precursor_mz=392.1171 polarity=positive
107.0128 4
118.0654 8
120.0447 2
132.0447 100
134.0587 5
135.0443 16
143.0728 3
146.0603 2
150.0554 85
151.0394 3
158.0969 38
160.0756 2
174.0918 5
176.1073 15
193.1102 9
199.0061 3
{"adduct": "[M+H]+", "neutral_mass": "391.1090", "candidate_formulas": "C19H21NO6S (+2.2 ppm), C15H23ClFN5S2 (+7.9 ppm), C11H19F6NO7 (+8.3 ppm); 137 CHNOPSFCl formulas within 10 ppm", "formula": "C19H21NO6S", "rdbe": "10", "groups": "carboxylic acid, aniline nitrogen, sulfonamide, benzene ring", "smiles": "CCCCN(c1ccccc1C(=O)O)S(=O)(=O)c1ccc2c(c1)OCCO2", "instrument": "Bruker timsTOF Pro 2", "collision_energy": "40 eV", "ccs": "182.4"}
